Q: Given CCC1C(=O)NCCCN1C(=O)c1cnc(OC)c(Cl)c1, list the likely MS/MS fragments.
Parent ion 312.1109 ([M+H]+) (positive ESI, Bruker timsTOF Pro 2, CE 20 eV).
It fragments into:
• 72.0810	4
• 98.0967	4
• 125.1075	8
• 170.0011	100
• 227.0589	92
• 284.1165	73
• 312.1116	16
CCS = 171.5
